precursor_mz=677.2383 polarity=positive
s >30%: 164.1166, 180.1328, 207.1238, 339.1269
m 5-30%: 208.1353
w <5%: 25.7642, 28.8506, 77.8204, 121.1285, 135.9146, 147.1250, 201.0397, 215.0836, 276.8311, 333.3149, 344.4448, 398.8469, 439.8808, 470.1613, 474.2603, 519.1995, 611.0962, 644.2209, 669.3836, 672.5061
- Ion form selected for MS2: [2M+H]+
- Write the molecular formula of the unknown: C13H18N6O3S
- Anyone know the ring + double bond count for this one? 8
- SMILES: Cc1cc(N2CCCC(NS(=O)(=O)c3c[nH]cn3)C2=O)n(C)n1
- Instrument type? Bruker timsTOF Pro 2
- CE: 60 eV
- Collision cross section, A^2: 235.8
